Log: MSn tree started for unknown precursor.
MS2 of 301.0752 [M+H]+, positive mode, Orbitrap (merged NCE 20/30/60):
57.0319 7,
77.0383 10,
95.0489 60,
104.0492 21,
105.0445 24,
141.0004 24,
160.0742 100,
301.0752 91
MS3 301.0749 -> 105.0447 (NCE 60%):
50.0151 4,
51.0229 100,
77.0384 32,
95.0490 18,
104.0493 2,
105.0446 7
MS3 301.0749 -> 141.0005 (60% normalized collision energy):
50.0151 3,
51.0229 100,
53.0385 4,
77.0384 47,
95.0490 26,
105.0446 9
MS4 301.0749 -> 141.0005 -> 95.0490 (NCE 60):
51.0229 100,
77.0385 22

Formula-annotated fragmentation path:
C14H13N4O2S+ -(C8H8N4)-> C6H5O2S+
formula: C14H12N4O2S
smiles: Nc1nc(-c2ccccc2)nn1S(=O)(=O)c1ccccc1
